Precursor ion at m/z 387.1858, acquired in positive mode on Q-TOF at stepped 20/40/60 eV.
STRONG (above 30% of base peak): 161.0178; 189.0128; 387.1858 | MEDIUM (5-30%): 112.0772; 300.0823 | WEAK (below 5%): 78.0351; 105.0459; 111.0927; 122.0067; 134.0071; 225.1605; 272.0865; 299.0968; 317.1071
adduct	[M+H]+
fragments	189.0128 C9H5N2OS+; 161.0178 C8H5N2S+; 112.0772 C6H10NO+
formula	C20H26N4O2S
rdbe	10
smiles	CC(C)C(C)NC(=O)C1CCN(C(=O)c2cnc(-c3ccccn3)s2)CC1
